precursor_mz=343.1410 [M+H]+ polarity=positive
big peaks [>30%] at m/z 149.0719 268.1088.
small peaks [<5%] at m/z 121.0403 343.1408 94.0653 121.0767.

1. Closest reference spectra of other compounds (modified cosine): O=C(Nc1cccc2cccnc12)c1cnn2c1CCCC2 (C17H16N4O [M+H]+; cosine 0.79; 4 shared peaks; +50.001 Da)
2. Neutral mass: 342.1328
3. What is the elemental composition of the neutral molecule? C17H18N4O4
4. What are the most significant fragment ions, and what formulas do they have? 268.1088 C15H14N3O2+, 149.0719 C8H9N2O+, 121.0403 C6H5N2O+
5. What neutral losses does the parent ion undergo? C2H5NO2 (glycine) to 268.1088
6. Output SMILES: O=C(O)CNC(=O)c1ccc(NC(=O)c2cnn3c2CCCC3)cc1
7. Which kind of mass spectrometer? Bruker timsTOF Pro 2
8. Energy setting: stepped 20/40/60 eV
9. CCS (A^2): 192.7
